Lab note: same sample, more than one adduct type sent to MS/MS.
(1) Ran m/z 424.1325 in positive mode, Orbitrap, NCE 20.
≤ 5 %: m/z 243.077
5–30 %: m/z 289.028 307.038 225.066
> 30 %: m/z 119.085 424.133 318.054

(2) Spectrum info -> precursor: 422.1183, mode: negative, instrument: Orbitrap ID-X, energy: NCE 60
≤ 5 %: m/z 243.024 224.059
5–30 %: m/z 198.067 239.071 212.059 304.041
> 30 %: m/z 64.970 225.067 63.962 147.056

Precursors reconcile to 423.1252 from 424.1325 as [M+H]+; 423.1256 from 422.1183 as [M-H]-.
Question: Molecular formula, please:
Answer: C22H21N3O4S
Question: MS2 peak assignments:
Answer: from the [M-H]- precursor, 243.024 C12H7N2O2S-; 225.067 C13H9N2O2-; 212.059 C12H8N2O2-; 64.970 HO2S-; 63.962 O2S-
Question: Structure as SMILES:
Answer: c12cccnc1N(C)C(=O)c1cc(S(=O)(=O)NCc3ccc(C)c(C)c3)ccc1O2
